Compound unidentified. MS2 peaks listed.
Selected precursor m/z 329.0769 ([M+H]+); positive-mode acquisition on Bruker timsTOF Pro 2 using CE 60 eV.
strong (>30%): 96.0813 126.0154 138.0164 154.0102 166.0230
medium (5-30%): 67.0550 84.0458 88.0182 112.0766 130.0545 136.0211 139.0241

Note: [M+H]+ assumed; M = 329.0769 - 1.0073 = 328.0696 Da.
Elemental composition C14H14F2N2O3S (+0.9 ppm, RDBE 8), picked from 92 formulas within 10 ppm.
Breaking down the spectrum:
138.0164 C7H2F2N+, loss of C7H13NO3S
112.0766 C6H10NO+, loss of C8H5F2NO2S
96.0813 C6H10N+, loss of C8H5F2NO3S
84.0458 C4H6NO+, loss of C10H9F2NO2S
67.0550 C5H7+, loss of C9H8F2N2O3S
Substructure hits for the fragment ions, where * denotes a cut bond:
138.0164 *c1c(F)cc(C#N)cc1F
84.0458 *C1CN(*)CCO1
67.0550 *CC(*)C1CC1
Record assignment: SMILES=N#Cc1cc(F)c(S(=O)(=O)N2CCOC(C3CC3)C2)c(F)c1; formula=C14H14F2N2O3S
